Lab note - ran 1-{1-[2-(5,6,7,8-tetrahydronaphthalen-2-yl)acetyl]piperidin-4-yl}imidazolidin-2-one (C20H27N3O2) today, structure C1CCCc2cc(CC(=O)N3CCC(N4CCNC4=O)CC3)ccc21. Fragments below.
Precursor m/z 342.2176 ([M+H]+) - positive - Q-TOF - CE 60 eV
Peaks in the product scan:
84.0808 | 35 (C5H10N+)
91.0543 | 17 (C7H7+)
105.0702 | 24 (C8H9+)
115.0545 | 14 (C9H7+)
117.0703 | 48 (C9H9+)
125.0713 | 12 (C6H9N2O+)
130.0780 | 25 (C10H10+)
145.1019 | 100 (C11H13+)
Ion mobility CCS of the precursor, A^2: 186.2
